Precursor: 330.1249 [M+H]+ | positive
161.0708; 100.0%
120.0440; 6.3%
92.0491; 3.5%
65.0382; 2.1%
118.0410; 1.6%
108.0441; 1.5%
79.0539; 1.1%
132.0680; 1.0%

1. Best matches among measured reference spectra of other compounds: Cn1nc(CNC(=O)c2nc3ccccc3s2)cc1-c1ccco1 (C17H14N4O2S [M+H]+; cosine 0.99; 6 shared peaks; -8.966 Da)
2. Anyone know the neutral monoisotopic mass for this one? 329.1176
3. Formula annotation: C17H16FN3O3
4. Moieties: amide; benzene ring; furan; pyrazole; aryl fluoride
5. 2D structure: N(Cc1cc(-c2ccco2)n(C)n1)C(=O)COc1ccccc1F
6. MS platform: Orbitrap ID-X
7. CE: 60% (normalized)
